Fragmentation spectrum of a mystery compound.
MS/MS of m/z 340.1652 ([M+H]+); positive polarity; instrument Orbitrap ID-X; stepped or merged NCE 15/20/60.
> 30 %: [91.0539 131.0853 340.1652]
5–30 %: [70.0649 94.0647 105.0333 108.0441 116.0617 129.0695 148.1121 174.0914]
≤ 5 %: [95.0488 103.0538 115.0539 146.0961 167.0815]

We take [M+H]+, so the intact neutral weighs 340.1652 - 1.0073 = 339.1579 Da.
Within 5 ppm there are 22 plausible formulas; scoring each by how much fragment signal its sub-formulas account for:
C19H21N3O3 -1.1 ppm, 100%
C14H22ClN7O +1.4 ppm, 100%
C13H22N7O2P +2.0 ppm, 100%
Coverage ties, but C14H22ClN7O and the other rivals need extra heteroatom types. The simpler C19H21N3O3 is right (-1.1 ppm; RDBE 11).
So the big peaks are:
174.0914 C11H12NO+, loss of C8H10N2O2
148.1121 C10H14N+, loss of C9H8N2O3
131.0853 C10H11+, loss of C9H11N3O3
129.0695 C10H9+, loss of C9H13N3O3
116.0617 C9H8+, loss of C10H14N3O3
108.0441 C6H6NO+, loss of C13H16N2O2
94.0647 C6H8N+, loss of C13H14N2O3
91.0539 C7H7+, loss of C12H15N3O3; benzyl/tropylium
70.0649 C4H8N+, loss of C15H14N2O3; pyrrolinium (proline/pyrrolidine immonium)
These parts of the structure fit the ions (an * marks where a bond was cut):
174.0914 *C(=O)N1CCCC1c1ccccc1
148.1121 *N1CCCC1c1ccccc1
131.0853 *CCCC(*)c1ccccc1
129.0695 *CCCC(*)c1ccccc1
Verdict: NC(=O)COc1ccc(NC(=O)N2CCCC2c2ccccc2)cc1 (formula C19H21N3O3).
